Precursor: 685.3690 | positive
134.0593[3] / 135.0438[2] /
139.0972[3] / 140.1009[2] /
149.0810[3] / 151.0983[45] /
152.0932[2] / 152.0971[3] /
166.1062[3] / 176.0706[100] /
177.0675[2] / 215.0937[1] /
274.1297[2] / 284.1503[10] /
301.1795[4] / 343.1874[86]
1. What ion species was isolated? [2M+H]+
2. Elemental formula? C17H22N6O2
3. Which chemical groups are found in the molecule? amide; benzene ring; pyrrolidine
4. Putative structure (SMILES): CC(=O)NCc1cccc(C(=O)N2CCCC2c2nc(N)n(C)n2)c1
5. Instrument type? Bruker timsTOF Pro 2
6. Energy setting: 60 eV
7. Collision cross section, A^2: 250.7
